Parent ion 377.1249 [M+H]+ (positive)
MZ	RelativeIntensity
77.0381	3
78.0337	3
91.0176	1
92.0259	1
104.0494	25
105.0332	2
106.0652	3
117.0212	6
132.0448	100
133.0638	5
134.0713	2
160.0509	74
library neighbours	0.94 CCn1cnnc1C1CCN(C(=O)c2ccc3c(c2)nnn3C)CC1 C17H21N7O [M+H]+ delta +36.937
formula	C20H16N4O4
precursor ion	C20H17N4O4+
fragments	160.0509 C8H6N3O+, 77.0381 C6H5+
diagnostic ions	105.0332 = benzoyl, 77.0381 = phenyl
groups	carboxylic acid, amide, benzene ring
smiles	Cn1nnc2cc(C(=O)Nc3ccc(OCC(=O)O)c4ccccc34)ccc21
instrument	Bruker timsTOF Pro 2
collision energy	40 eV
ccs	196.3
